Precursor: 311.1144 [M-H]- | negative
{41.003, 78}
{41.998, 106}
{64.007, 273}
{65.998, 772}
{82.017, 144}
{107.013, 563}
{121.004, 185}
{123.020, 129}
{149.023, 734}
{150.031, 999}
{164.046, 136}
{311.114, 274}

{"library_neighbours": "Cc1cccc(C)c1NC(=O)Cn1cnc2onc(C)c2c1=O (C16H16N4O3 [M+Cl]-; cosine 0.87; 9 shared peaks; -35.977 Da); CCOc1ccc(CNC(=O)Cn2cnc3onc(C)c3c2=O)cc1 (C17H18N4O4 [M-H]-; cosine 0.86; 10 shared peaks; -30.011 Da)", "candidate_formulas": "C11H17ClN8O (+0.9 ppm), C16H16N4O3 (-1.8 ppm), C8H18ClFN8O2 (-2.7 ppm); 23 CHNOPSFCl formulas within 5 ppm", "formula": "C16H16N4O3", "smiles": "CCc1ccc(NC(=O)Cn2cnc3onc(C)c3c2=O)cc1", "name": "N-(4-ETHYLPHENYL)-2-{3-METHYL-4-OXO-4H,5H-[1,2]OXAZOLO[5,4-D]PYRIMIDIN-5-YL}ACETAMIDE", "instrument": "Orbitrap ID-X, MSn scans merged into one pseudo-MS2", "collision_energy": "stepped or merged NCE 20/30/40/60"}
